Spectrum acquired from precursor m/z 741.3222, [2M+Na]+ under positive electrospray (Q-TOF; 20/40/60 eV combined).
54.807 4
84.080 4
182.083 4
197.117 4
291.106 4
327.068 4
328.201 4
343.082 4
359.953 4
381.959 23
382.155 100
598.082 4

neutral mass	359.1667
formula	C19H25N3O2S
smiles	O=S(=O)(c1cccnc1NC(C)c1ccccc1C)N1CCCCC1
name	N-[1-(2-methylphenyl)ethyl]-3-(piperidine-1-sulfonyl)pyridin-2-amine
